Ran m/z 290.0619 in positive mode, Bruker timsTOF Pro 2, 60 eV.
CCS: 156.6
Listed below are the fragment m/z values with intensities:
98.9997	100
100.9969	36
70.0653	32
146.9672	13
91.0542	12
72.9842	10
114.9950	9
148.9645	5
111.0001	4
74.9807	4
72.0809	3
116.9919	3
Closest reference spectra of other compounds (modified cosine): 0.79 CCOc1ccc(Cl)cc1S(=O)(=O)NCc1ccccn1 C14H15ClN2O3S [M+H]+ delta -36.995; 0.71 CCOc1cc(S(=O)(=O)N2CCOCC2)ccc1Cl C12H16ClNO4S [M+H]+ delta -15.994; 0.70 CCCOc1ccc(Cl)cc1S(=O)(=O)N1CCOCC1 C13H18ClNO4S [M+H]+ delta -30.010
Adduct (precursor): [M+H]+
Which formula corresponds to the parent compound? C12H16ClNO3S
What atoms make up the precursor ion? C12H17ClNO3S+
Determine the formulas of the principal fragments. 146.9672 C5H4ClOS+, 111.0001 C6H4Cl+, 98.9997 C5H4Cl+, 91.0542 C7H7+, 70.0653 C4H8N+
Connectivity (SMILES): CCOc1ccc(Cl)cc1S(=O)(=O)N1CCCC1
Known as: 1-(5-chloro-2-ethoxybenzenesulfonyl)pyrrolidine
